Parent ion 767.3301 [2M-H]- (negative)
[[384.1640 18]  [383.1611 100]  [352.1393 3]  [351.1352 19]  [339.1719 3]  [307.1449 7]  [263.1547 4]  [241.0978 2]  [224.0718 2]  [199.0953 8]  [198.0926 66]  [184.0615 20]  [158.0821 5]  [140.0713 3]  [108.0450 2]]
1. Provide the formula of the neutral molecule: C21H24N2O5
2. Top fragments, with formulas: 383.1611 C21H23N2O5-; 351.1352 C20H19N2O4-; 307.1449 C19H19N2O2-; 198.0926 C13H12NO-; 184.0615 C8H10NO4-
3. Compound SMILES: COC1(CNC(=O)c2cccn(Cc3cccc(C)c3)c2=O)CC(C(=O)O)C1
4. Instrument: Bruker timsTOF Pro 2
5. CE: 60 eV
6. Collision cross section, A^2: 276.7
